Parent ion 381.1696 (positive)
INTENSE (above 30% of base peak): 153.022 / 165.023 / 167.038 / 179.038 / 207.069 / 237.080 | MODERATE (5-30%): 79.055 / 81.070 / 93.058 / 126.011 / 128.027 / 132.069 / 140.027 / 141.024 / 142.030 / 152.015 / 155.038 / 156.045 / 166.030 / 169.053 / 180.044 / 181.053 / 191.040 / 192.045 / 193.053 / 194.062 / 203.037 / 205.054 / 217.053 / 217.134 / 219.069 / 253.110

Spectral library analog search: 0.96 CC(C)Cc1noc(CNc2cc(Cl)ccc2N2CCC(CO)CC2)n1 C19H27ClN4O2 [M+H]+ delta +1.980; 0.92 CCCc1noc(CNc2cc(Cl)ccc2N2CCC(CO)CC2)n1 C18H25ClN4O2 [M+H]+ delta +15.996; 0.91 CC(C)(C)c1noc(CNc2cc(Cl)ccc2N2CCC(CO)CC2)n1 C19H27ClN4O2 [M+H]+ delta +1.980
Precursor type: [M+H]+
How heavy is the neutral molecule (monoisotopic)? 380.1615
Anyone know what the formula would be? C18H25ClN4O3
Structure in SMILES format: COCCc1noc(CNc2cc(Cl)ccc2N2CCC(CO)CC2)n1
Instrument: Bruker timsTOF Pro 2
CE: 60 eV
Collision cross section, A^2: 185.6
